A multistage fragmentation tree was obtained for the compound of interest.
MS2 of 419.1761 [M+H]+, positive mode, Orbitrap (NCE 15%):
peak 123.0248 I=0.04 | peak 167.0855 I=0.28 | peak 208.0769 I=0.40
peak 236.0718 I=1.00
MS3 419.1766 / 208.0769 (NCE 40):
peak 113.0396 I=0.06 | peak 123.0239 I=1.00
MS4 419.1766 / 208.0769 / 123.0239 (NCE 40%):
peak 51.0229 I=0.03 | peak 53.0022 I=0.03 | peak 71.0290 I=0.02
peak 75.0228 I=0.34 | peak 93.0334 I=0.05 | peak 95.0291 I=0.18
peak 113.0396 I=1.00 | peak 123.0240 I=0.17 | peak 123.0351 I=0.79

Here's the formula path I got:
C25H24FN2O3+, minus C14H13NO gives C11H11FNO2+, minus C4H7NO gives C7H4FO+
FORMULA	C25H23FN2O3
SMILES	O=C(NCc1ccc(-c2ccccc2)cc1)C1CC(O)CN1C(=O)c1ccc(F)cc1
